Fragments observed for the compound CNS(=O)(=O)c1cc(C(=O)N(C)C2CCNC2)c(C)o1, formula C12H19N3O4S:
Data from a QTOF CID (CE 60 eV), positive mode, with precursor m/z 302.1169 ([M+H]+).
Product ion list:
68.0506 -- 0.09 "C4H6N+"
70.0663 -- 0.06 "C4H8N+"
78.0019 -- 0.16 "CH4NOS+"
80.0268 -- 0.14
81.0350 -- 0.02 "C5H5O+"
82.0661 -- 0.10 "C5H8N+"
84.0821 -- 0.02 "C5H10N+"
93.9959 -- 0.06 "CH4NO2S+"
95.0372 -- 0.05 "C5H5NO+"
97.0293 -- 0.28
108.0213 -- 0.37
109.0291 -- 0.76 "C6H5O2+"
110.0607 -- 0.17 "C6H8NO+"
128.9646 -- 0.44
160.0061 -- 0.03 "C5H6NO3S+"
202.0179 -- 1.00 "C7H8NO4S+"
CCS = 179.1
